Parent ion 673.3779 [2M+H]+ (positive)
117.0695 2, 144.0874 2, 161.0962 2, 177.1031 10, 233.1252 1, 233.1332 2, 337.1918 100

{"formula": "C21H24N2O2", "rdbe": "11", "smiles": "O=C(NCC1Cc2ccccc21)NC1CCOC(c2ccccc2)C1", "instrument": "Bruker timsTOF Pro 2", "collision_energy": "20 eV", "ccs": "264.9"}
